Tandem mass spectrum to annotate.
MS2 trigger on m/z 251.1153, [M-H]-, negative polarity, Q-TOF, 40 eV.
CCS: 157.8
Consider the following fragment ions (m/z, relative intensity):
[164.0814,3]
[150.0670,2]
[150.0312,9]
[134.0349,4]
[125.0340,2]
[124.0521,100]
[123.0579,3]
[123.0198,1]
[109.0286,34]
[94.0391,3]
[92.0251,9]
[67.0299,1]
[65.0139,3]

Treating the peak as [M-H]- leaves a neutral of 251.1153 + 1.0073 = 252.1226 Da.
Exam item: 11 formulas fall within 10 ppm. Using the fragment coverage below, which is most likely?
C11H16N4O3 +1.3 ppm, 100%
C9H13FN8 -8.5 ppm, 91%
C11H16F4N2 -9.5 ppm, 86%
C9H13FN8 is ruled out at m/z 150.0312, a fragment that C11H16N4O3 explains as C6H4N3O2-.
Result: C11H16N4O3 explains the most MS/MS signal at +1.3 ppm, RDBE 6.
The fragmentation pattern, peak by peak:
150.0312 C6H4N3O2-, loss of C5H11NO
134.0349 C6H4N3O-, loss of C5H11NO2
124.0521 C5H6N3O-, loss of C6H9NO2
109.0286 C6H5O2-, loss of C5H10N4O
92.0251 C4H2N3-, loss of C7H13NO3
Suggested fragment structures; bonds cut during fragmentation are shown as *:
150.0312 *C(=O)Nc1ccnc(OC)n1
124.0521 *Nc1ccnc(OC)n1
92.0251 *Nc1ccnc(*)n1
All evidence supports C11H16N4O3 with the connectivity O=C(Nc1ccnc(OC)n1)N(CCO)C1CC1.
